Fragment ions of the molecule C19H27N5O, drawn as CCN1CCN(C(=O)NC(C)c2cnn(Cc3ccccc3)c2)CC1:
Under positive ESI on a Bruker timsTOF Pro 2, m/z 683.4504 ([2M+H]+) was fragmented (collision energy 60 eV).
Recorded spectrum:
185.1064   26
159.0932   4 "C10H11N2+"
141.1042   7 "C7H13N2O+"
141.0989   5
116.1219   2
115.1229   100 "C6H15N2+"
91.0543   4 "C7H7+"
84.0784   2
Collision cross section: 260.7
